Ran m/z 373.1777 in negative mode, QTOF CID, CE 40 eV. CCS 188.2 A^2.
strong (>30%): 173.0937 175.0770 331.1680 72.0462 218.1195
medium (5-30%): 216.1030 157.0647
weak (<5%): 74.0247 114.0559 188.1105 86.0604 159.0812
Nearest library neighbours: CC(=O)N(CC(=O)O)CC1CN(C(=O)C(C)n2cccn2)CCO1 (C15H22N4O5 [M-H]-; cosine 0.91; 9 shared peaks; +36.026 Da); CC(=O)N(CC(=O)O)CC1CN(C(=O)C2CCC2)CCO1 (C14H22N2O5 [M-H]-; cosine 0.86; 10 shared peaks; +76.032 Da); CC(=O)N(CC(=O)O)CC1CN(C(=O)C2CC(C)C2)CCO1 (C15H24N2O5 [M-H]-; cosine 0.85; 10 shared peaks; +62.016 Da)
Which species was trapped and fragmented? [M-H]-
Monoisotopic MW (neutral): 374.1842
Formulas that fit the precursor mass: C20H26N2O5 (+2.2 ppm), C15H24F2N6O3 (-7.5 ppm), C18H25F3N2O3 (+8.7 ppm); 75 CHNOPSFCl formulas within 10 ppm
Assigned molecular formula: C20H26N2O5
Which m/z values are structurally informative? 74.0247 = glycinate
Which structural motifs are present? carboxylic acid, amide, benzene ring, morpholine
Elucidated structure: CC(=O)N(CC(=O)O)CC1CN(C(=O)CC2CCc3ccccc32)CCO1
